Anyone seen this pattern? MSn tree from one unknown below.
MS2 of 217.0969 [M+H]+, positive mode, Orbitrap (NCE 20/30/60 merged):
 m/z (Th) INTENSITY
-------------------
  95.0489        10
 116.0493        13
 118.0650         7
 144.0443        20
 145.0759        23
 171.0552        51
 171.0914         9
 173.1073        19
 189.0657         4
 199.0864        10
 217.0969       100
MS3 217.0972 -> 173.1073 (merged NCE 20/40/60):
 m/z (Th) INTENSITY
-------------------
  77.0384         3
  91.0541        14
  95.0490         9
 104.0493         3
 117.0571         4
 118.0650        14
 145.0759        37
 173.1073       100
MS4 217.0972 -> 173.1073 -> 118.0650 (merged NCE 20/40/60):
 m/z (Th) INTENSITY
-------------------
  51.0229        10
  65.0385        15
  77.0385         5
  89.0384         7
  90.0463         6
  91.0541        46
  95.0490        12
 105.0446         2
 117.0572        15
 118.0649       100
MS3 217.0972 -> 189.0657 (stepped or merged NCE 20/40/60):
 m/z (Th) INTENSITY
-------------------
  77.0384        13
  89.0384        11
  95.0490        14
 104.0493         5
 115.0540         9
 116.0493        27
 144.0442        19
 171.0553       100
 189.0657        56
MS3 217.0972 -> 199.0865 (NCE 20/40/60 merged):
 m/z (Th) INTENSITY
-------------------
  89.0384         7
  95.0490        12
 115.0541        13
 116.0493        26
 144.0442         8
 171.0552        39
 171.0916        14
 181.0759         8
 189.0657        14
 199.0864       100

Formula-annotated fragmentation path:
C12H13N2O2+ -(CO2)-> C11H13N2+ -(C3H5N)-> C8H8N+
C12H13N2O2+ -(C2H4)-> C10H9N2O2+
C12H13N2O2+ -(H2O)-> C12H11N2O+
Question: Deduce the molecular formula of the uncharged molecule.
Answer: C12H12N2O2
Question: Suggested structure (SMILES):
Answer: CCn1ncc(C(=O)O)c1-c1ccccc1
